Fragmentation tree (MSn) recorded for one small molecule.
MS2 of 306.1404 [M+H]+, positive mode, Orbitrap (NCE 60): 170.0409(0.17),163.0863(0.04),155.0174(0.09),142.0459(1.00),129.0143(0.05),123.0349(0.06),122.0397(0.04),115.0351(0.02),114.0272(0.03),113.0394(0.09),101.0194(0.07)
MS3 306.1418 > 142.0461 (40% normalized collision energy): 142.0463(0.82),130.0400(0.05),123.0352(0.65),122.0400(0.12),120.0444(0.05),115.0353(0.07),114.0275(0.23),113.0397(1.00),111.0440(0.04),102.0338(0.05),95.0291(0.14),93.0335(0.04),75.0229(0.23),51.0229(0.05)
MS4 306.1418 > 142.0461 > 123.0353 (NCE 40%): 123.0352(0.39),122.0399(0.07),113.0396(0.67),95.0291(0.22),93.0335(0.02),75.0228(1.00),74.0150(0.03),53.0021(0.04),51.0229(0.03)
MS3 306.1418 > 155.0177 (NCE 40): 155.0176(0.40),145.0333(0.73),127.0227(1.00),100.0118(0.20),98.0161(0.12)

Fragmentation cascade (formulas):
C16H18F2N3O+ -(C9H12N2O)-> C7H6F2N+
C16H18F2N3O+ -(C9H15N2)-> C7H3F2NO+
{"formula": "C16H17F2N3O", "smiles": "c12c(nn(C)c1C(=O)N(C)c1cc(F)ccc1F)CCCC2"}
